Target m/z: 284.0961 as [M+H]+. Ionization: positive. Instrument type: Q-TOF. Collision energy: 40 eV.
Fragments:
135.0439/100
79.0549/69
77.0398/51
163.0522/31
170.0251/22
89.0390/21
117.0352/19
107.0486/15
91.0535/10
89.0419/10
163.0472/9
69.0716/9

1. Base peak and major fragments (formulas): 135.0439 C8H7O2+; 107.0486 C7H7O+; 89.0390 C7H5+; 79.0549 C6H7+; 77.0398 C6H5+
2. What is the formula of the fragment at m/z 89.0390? C7H5+
3. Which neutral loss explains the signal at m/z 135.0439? C5H11NO2S
4. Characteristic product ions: 91.0535 = benzyl/tropylium; 77.0398 = phenyl
5. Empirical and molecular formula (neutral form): C13H17NO4S
6. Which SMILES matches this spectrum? C=CCC(C)NS(=O)(=O)c1cccc(CC(=O)O)c1
